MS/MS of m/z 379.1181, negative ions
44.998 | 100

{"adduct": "[M+HCOO]-", "formula": "C16H19ClN4O2", "precursor_ion": "C17H20ClN4O4-", "smiles": "CC(C)c1nnc2n1CCN(C(=O)COc1cccc(Cl)c1)C2", "name": "2-(3-CHLOROPHENOXY)-1-[3-(PROPAN-2-YL)-5H,6H,7H,8H-[1,2,4]TRIAZOLO[4,3-A]PYRAZIN-7-YL]ETHAN-1-ONE", "instrument": "Orbitrap ID-X", "collision_energy": "NCE 60%"}
